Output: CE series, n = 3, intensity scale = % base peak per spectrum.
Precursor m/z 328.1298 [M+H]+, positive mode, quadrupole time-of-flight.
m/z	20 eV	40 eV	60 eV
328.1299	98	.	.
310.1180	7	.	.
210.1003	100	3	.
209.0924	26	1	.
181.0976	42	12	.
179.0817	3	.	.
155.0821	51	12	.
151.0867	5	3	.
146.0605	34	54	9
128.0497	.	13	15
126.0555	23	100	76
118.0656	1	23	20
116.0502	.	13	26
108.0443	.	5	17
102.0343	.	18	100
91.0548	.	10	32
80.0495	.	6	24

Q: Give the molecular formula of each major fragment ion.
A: 209.0924 C10H13N2O3+; 181.0976 C9H13N2O2+; 155.0821 C7H11N2O2+; 146.0605 C9H8NO+; 128.0497 C9H6N+; 126.0555 C6H8NO2+; 118.0656 C8H8N+; 116.0502 C8H6N+
Q: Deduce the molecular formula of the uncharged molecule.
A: C17H17N3O4
Q: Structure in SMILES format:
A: CC(Oc1ccc(C#N)cc1)C(=O)N1CC(c2cc(CO)on2)C1
